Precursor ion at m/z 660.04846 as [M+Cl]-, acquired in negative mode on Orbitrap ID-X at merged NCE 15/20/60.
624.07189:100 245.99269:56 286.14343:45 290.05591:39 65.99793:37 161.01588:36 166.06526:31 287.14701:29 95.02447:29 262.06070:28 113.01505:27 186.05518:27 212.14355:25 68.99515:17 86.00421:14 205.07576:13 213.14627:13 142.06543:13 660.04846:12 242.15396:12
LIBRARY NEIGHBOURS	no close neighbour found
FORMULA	C26H17ClF9N3O3
PRECURSOR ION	C26H17Cl2F9N3O3-
CLASS	Benzenoids > Naphthalenes > Naphthalenecarboxylic acids and derivatives
SMILES	O=C(CNC(=O)c1ccc(C2=NOC(c3cc(Cl)cc(C(F)(F)F)c3)(C(F)(F)F)C2)c2ccccc12)NCC(F)(F)F
NAME	Afoxolaner
